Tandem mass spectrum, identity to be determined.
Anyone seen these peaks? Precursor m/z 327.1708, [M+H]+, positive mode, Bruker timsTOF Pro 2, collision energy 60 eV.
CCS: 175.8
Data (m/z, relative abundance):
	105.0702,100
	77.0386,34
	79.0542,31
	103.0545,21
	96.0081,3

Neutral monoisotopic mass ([M+H]+): 327.1708 - 1.0073 = 326.1635 Da
Taking C19H22N2O3 from the 39 candidates at 10 ppm (+1.5 ppm error, RDBE 10).
Observed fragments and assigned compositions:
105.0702 C8H9+, loss of C11H14N2O3
103.0545 C8H7+, loss of C11H16N2O3
96.0081 C4H2NO2+, loss of C15H21NO
79.0542 C6H7+, loss of C13H16N2O3
77.0386 C6H5+, loss of C13H18N2O3; phenyl
Which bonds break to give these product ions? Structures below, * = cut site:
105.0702 *Cc1cccc(C)c1
103.0545 *Cc1cccc(C)c1
96.0081 *C(=O)c1ncoc1*
79.0542 *c1cccc(*)c1
The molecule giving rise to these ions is Cc1cccc(CN(C(=O)c2ncoc2C2CCCO2)C2CC2)c1 (C19H22N2O3).
